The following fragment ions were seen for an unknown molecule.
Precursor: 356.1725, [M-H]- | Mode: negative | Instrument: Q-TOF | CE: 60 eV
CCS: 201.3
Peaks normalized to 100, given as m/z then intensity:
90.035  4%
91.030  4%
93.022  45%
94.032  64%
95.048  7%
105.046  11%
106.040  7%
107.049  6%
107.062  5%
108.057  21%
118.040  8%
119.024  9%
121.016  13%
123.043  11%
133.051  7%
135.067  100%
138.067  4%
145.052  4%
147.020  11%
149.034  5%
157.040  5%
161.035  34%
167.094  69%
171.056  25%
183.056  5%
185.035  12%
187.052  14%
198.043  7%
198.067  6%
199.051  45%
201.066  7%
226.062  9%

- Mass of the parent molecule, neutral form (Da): 357.1801
- Annotated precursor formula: C18H22N5O3-
- Annotate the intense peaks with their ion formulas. 199.051 C11H7N2O2-, 167.094 C7H11N4O-, 161.035 C8H5N2O2-, 135.067 C6H7N4-, 94.032 C5H4NO-
- Formula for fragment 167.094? C7H11N4O-
- Name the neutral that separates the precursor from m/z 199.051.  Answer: C7H15N3O
- Based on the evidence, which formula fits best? C18H23N5O3
- Degree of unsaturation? 10
- List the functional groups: amide; methoxy; pyridine; pyrrolidine
- Best-matching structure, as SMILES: COC1CN(C(=O)c2ccc(OC3CCCC3)nc2)CC1c1c[nH]nn1
